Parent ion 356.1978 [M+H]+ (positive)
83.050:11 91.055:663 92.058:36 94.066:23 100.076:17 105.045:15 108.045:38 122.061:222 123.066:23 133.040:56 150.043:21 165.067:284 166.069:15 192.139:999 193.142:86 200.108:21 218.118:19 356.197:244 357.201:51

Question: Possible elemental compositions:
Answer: C17H26FN3O4 (-0.6 ppm), C20H25N3O3 (+2.6 ppm), C15H25F4N3O2 (+6.3 ppm); 42 CHNOPSFCl formulas within 10 ppm
Question: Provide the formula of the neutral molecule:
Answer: C20H25N3O3
Question: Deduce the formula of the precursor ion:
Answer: C20H26N3O3+
Question: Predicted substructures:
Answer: methoxy; urea; benzene ring; pyridine
Question: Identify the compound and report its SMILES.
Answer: C(NC(=O)N(Cc1ccccc1)CC1CCCO1)c1ccc(OC)nc1
Question: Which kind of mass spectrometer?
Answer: Bruker timsTOF Pro 2
Question: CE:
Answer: stepped 20/40/60 eV
Question: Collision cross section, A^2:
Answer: 187.1
